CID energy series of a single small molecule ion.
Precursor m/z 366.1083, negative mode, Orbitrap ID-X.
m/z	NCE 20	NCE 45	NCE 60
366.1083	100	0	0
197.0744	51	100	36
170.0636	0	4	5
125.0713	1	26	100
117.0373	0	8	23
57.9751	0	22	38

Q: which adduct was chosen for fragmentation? [M-H]-
Determine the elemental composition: C17H19F2N3O2S
Elucidated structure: c1(F)cccc(F)c1CNC(=O)Cc1csc(NC(=O)C(C)(C)C)n1
